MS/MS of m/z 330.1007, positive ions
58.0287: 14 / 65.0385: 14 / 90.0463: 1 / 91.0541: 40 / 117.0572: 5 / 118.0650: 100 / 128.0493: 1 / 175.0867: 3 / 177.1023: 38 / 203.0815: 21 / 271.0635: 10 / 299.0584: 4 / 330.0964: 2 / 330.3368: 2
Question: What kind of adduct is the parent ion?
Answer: [M+H]+
Question: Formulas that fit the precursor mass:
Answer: C12H13F2N5O4 (-0.4 ppm), C17H16ClN3O2 (+1.0 ppm), C12H21F2NO3S2 (+1.0 ppm); 29 CHNOPSFCl formulas within 5 ppm
Question: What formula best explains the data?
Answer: C17H16ClN3O2
Question: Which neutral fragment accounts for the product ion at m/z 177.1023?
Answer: C7H4ClNO
Question: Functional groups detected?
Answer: amide, urea, benzene ring, aryl chloride
Question: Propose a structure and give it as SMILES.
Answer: c12ccccc1N(C(=O)Nc1ccccc1Cl)C(C(=O)NC)C2
Question: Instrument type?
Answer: Orbitrap ID-X, MSn scans merged into one pseudo-MS2
Question: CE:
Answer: NCE 15/20/40/60 merged
